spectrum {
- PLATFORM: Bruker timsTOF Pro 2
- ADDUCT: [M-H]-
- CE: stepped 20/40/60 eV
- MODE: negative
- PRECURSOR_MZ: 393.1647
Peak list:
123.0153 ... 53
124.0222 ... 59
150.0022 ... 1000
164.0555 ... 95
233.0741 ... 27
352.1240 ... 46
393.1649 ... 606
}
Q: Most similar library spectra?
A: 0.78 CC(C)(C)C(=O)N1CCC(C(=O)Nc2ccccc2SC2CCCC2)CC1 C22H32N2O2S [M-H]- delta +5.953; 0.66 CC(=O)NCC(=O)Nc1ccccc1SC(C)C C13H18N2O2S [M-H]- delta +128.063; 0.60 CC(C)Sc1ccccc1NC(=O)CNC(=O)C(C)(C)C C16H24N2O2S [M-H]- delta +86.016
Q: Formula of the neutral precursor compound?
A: C23H26N2O2S
Q: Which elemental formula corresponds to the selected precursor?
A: C23H25N2O2S-
Q: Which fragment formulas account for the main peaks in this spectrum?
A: 164.0555 C9H10NS-, 150.0022 C7H4NOS-, 124.0222 C6H6NS-
Q: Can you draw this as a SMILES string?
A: C1CC(C(=O)Nc2ccccc2SCC=C)CN(C(=O)c2ccc(C)cc2)C1
